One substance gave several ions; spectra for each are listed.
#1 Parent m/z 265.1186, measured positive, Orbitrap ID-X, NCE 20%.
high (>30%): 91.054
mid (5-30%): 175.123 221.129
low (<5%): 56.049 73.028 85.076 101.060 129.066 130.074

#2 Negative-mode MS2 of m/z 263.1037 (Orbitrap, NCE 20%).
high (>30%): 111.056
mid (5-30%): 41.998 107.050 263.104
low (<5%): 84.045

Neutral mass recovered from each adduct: 264.1113 from 265.1186 as [M+H]+; 264.1110 from 263.1037 as [M-H]-.
formula: C13H16N2O4
fragments: from the [M-H]- precursor, 111.056 C5H7N2O-; 107.050 C7H7O-; 41.998 CNO-
smiles: C1CCC(C(=O)O)NN1C(=O)OCc1ccccc1
